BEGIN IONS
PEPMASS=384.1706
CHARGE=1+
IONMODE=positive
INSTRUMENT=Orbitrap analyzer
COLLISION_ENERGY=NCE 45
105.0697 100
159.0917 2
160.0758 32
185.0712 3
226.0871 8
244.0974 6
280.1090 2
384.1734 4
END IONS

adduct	[M+H]+
formula	C24H21N3O2
smiles	Cc1cc(NC(=O)c2cccn(Cc3ccccc3C)c2=O)c2ccccc2n1
